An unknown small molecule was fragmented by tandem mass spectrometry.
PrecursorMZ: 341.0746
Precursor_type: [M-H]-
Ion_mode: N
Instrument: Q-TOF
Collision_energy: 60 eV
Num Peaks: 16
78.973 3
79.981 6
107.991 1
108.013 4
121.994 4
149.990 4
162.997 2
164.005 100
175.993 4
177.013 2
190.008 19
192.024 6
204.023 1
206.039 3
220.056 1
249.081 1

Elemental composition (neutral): C13H18N4O3S2. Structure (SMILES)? CCS(=O)(=O)N1CCN(Cc2nc3ccsc3c(=O)[nH]2)CC1.
